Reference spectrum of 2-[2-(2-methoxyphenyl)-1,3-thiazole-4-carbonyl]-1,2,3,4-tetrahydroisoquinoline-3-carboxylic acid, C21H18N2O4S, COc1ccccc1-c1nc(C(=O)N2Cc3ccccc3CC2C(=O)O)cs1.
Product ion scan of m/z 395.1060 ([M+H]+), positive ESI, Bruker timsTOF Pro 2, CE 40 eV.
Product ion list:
LARGE, >30%:
218.028
MEDIUM, 5-30%:
132.081 / 190.032 / 220.025
SMALL, <5%:
130.065 / 137.006 / 146.061 / 175.009 / 203.005 / 236.038
